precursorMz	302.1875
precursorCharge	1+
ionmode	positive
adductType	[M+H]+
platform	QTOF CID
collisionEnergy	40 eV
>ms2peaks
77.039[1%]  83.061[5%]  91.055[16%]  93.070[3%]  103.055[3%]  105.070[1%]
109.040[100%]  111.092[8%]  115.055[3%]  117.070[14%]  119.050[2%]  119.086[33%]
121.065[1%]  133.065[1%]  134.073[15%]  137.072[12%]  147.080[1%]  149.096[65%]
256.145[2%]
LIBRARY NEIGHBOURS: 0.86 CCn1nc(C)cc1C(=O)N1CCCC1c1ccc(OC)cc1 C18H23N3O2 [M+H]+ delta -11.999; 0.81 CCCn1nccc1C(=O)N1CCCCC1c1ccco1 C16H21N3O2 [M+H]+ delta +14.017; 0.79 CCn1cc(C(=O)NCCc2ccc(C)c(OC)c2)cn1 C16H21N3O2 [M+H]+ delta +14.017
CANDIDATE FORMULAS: C12H26F3N3S (+0.9 ppm), C15H28NO3P (-1.5 ppm), C17H23N3O2 (+4.0 ppm), C14H24F5N (-8.9 ppm); 17 CHNOPSFCl formulas within 10 ppm
FORMULA: C17H23N3O2
FRAGMENTS: 149.096 C10H13O+; 134.073 C7H8N3+; 119.086 C9H11+; 109.040 C5H5N2O+; 91.055 C7H7+
GROUPS: amide; methoxy; benzene ring; pyrazole
NAME: 1-ethyl-N-[2-(3-methoxy-4-methylphenyl)ethyl]-3-methyl-1H-pyrazole-5-carboxamide
SMILES: CCn1nc(C)cc1C(=O)NCCc1ccc(C)c(OC)c1
